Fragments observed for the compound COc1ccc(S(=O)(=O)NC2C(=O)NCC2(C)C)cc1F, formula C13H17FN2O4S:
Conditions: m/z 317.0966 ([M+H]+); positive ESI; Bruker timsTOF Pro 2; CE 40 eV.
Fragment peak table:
strong (>30%): 173.008 141.035 125.040 95.030
medium (5-30%): 189.002 153.047 145.012 110.017 97.046 77.039
weak (<5%): 113.041 75.024
